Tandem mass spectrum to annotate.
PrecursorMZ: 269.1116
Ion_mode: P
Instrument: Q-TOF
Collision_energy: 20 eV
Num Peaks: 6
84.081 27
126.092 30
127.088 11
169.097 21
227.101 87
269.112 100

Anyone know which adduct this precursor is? [M+H]+
Which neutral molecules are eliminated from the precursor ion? C2H2O (ketene) to 227.101
Which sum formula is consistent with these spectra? C10H15F3N2O3
Ring/double-bond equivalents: 3
Q: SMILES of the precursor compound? CC(=O)N1CCC(NC(=O)OCC(F)(F)F)CC1
